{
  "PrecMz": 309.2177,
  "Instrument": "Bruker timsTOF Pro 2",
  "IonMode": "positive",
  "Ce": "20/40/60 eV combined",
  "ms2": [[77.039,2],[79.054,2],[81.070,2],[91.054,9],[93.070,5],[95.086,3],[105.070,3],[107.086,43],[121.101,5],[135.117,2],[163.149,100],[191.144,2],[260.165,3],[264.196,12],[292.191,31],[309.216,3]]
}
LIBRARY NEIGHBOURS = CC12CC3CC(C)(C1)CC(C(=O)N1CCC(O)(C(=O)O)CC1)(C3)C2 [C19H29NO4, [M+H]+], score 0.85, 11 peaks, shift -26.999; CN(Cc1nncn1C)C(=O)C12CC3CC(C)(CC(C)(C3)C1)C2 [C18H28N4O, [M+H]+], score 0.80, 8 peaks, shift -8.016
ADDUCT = [M+H]+
NEUTRAL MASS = 308.2100
CANDIDATE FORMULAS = C17H28N2O3 (+1.4 ppm), C15H30F2N2S (+2.1 ppm), C11H29N6O2P (+4.7 ppm); 14 CHNOPSFCl formulas within 10 ppm
FORMULA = C17H28N2O3
FRAGMENTS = 292.191 C17H26NO3+; 264.196 C16H26NO2+; 260.165 C16H22NO2+; 163.149 C12H19+; 121.101 C9H13+; 107.086 C8H11+
NEUTRAL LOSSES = H3N (ammonia) to 292.191; CH3NO (formamide (or NH3 + CO)) to 264.196
SMILES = COCC(NC(=O)C12CC3CC(C)(CC(C)(C3)C1)C2)C(N)=O
